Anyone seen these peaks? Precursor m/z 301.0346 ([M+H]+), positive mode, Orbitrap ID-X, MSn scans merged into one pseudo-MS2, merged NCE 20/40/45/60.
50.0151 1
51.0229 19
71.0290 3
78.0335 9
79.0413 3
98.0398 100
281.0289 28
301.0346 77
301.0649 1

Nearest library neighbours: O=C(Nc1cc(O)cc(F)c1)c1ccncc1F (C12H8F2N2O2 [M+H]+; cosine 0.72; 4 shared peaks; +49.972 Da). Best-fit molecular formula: C13H8ClF3N2O. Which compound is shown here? N-[5-chloro-2-(trifluoromethyl)phenyl]isonicotinamide. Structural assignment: O=C(Nc1cc(Cl)ccc1C(F)(F)F)c1ccncc1.
